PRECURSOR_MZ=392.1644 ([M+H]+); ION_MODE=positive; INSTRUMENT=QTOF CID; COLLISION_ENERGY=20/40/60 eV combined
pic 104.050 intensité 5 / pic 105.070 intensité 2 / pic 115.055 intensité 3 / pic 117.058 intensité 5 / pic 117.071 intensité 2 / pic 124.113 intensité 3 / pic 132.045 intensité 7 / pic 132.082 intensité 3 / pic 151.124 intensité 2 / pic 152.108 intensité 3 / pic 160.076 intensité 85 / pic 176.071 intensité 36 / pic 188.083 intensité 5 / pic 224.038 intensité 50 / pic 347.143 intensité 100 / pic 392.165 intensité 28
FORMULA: C19H25N3O4S
FRAGMENTS: 347.143 C18H23N2O3S+; 224.038 C10H10NO3S+; 160.076 C10H10NO+; 132.045 C8H6NO+; 104.050 C7H6N+
RDBE: 9
SMILES: NC(=O)C1CC2CCCCC2N1S(=O)(=O)c1ccc(N2CCCC2=O)cc1
NAME: 1-[4-(2-oxopyrrolidin-1-yl)benzenesulfonyl]-octahydro-1H-indole-2-carboxamide
